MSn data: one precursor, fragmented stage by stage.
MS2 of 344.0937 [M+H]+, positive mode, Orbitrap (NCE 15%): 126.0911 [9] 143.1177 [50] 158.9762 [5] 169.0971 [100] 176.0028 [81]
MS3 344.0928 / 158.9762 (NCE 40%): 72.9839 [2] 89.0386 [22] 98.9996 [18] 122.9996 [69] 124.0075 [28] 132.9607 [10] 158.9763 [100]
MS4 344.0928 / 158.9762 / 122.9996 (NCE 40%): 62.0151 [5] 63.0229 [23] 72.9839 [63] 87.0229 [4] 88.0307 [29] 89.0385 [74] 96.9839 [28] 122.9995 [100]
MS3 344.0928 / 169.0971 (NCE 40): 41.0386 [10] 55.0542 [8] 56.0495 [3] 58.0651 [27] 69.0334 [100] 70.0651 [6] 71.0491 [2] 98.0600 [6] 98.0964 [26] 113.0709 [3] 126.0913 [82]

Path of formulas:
C15H20Cl2N3O2+, minus C8H15N3O2 gives C7H5Cl2+, minus ClH gives C7H4Cl+
C15H20Cl2N3O2+, minus C7H7Cl2N gives C8H13N2O2+
Formula	C15H19Cl2N3O2
Smiles	CC(CN1CCCC1=O)NC(=O)NCc1cccc(Cl)c1Cl
